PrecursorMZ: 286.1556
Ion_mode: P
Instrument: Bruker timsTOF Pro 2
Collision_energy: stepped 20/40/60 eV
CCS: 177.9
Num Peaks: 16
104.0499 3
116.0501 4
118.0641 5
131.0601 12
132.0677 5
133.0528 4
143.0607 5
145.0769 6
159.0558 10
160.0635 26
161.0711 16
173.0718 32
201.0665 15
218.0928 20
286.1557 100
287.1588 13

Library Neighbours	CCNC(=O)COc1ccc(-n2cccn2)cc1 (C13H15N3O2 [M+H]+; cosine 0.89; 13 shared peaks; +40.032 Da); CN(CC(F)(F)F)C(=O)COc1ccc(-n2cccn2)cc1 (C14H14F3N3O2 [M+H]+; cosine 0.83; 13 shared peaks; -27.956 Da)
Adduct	[M+H]+
Candidate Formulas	C10H25Cl2N5 (-1.3 ppm), C16H19N3O2 (+2.1 ppm), C8H24ClN7S (-6.7 ppm); 21 CHNOPSFCl formulas within 10 ppm
Formula	C16H19N3O2
Fragments	218.0928 C11H12N3O2+, 201.0665 C11H9N2O2+, 173.0718 C10H9N2O+, 161.0711 C9H9N2O+, 160.0635 C9H8N2O+, 159.0558 C9H7N2O+, 145.0769 C9H9N2+, 131.0601 C8H7N2+
Smiles	O=C(COc1ccc(-n2cccn2)cc1)NCC1CCC1
